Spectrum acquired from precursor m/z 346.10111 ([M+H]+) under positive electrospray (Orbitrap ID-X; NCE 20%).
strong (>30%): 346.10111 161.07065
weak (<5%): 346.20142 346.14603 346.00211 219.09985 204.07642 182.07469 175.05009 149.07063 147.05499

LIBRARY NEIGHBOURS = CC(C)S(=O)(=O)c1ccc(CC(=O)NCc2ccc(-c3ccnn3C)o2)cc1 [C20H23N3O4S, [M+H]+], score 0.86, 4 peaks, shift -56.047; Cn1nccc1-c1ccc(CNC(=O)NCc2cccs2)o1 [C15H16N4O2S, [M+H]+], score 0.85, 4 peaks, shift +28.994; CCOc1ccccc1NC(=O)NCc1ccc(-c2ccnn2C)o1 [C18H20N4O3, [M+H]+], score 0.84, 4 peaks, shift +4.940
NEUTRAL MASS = 345.0947
FORMULA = C17H16FN3O2S
SMILES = Cn1nccc1-c1ccc(CNC(=O)CSc2ccc(F)cc2)o1
